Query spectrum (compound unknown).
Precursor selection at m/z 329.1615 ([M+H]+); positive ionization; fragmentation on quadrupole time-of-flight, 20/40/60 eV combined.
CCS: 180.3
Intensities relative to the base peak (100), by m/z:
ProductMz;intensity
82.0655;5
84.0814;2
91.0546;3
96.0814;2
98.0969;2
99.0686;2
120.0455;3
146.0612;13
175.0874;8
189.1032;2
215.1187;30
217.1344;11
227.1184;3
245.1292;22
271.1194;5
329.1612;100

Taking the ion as [M+H]+, the neutral mass is 329.1615 - 1.0073 = 328.1542 Da.
Filtering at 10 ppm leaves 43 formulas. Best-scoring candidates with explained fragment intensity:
C17H20N4O3 +2.1 ppm, 97%
C12H21ClN8O +4.7 ppm, 100%
C11H21N8O2P +5.2 ppm, 100%
C10H17FN10O2 +6.8 ppm, 97%
Tied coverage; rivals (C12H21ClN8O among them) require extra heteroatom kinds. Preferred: C17H20N4O3, +2.1 ppm, RDBE 10.
Candidate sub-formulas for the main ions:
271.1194 C14H15N4O2+, loss of C3H6O
245.1292 C14H17N2O2+, loss of C3H4N2O
217.1344 C13H17N2O+, loss of C4H4N2O2
215.1187 C13H15N2O+, loss of C4H6N2O2
175.0874 C10H11N2O+, loss of C7H10N2O2
146.0612 C9H8NO+, loss of C8H13N3O2
120.0455 C7H6NO+, loss of C10H15N3O2
82.0655 C5H8N+, loss of C12H13N3O3
Substructures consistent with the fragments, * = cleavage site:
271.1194 *C(CN(*)CCOc1ccccc1C#N)c1nc(C)no1
245.1292 *C1CN(CCOc2ccccc2C#N)CC(C)O1
217.1344 *CN(CCOc1ccccc1C#N)CC(*)C
215.1187 *CN(CCOc1ccccc1C#N)CC(*)C
Conclusion: 2-{2-[(2R,6R)-2-methyl-6-(3-methyl-1,2,4-oxadiazol-5-yl)morpholin-4-yl]ethoxy}benzonitrile, C17H20N4O3, Cc1noc(C2CN(CCOc3ccccc3C#N)CC(C)O2)n1.
